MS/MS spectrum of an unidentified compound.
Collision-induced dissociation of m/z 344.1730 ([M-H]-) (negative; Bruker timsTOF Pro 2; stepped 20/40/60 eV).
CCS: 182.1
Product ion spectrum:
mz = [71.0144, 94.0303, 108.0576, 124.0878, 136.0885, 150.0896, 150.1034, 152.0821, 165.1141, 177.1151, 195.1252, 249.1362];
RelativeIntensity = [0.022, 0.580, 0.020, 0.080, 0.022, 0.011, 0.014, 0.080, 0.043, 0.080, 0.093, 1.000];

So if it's [M-H]-, the molecule itself is 344.1730 + 1.0073 = 345.1803 Da.
Of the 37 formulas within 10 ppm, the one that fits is C17H23N5O3 (+0.5 ppm, RDBE 9).
Given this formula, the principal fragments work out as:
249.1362 C12H17N4O2-, loss of C5H5NO
195.1252 C9H15N4O-, loss of C8H7NO2
177.1151 C9H13N4-, loss of C8H9NO3
165.1141 C8H13N4-, loss of C9H9NO3
152.0821 C7H10N3O-, loss of C10H12N2O2
124.0878 C6H10N3-, loss of C11H12N2O3
94.0303 C5H4NO-, loss of C12H18N4O2
Fragment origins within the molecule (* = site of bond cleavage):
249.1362 *CCC(=O)N1CCOC(c2nc(C(C)C)n[nH]2)C1
195.1252 *N1CCOC(c2nc(C(C)C)n[nH]2)C1
124.0878 *C(*)c1nc(C(C)C)n[nH]1
94.0303 *n1ccccc1=O
Formula C17H23N5O3 - structure CC(C)c1n[nH]c(C2CN(C(=O)CCn3ccccc3=O)CCO2)n1.
